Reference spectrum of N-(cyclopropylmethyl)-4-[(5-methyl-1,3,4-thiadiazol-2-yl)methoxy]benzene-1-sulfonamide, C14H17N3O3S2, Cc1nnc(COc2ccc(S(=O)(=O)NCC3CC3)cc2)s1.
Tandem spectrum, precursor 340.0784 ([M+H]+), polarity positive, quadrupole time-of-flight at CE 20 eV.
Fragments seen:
113.0171:28[C4H5N2S+] 114.0247:11[C4H6N2S+] 127.0456:6[C6H9NS+] 139.0326:3 140.0406:32 153.0485:8 156.9959:9[C6H5O3S+] 164.0165:4[C8H6NOS+] 168.0720:31 205.0435:11[C10H9N2OS+] 260.0984:6 269.0053:100[C10H9N2O3S2+] 286.0320:17[C10H12N3O3S2+] 287.0158:9 340.0787:54[C14H18N3O3S2+]
Collision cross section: 190.2
